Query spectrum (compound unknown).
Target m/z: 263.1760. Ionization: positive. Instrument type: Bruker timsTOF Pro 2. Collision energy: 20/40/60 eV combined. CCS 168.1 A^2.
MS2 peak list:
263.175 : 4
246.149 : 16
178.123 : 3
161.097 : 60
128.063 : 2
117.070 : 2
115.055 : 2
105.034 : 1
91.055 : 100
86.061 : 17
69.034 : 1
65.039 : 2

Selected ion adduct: [M+H]+. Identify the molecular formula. C15H22N2O2. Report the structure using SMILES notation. c1ccc(C(NC(=O)CCCN)C2CCCO2)cc1.
